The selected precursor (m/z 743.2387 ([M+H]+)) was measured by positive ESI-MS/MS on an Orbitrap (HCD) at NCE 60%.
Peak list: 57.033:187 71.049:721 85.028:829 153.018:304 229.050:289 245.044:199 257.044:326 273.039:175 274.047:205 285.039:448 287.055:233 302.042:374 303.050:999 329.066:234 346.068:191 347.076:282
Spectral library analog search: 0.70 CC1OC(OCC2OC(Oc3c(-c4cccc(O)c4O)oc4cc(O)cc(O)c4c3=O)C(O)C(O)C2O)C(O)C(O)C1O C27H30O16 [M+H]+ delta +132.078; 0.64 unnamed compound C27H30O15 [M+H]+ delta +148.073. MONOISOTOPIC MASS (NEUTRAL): 742.2320. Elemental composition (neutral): C33H42O19. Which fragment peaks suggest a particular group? 153.018 = flavonoid A-ring RDA ion (1,3A+). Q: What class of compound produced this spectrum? Flavonoids / Flavonoid glycosides. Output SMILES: CC1OC(OCC2OC(Oc3c(-c4ccc(OCCO)c(OCCO)c4)oc4cc(OCCO)cc(O)c4c3=O)C(O)C(O)C2O)C(O)C(O)C1O. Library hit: Troxerutin.
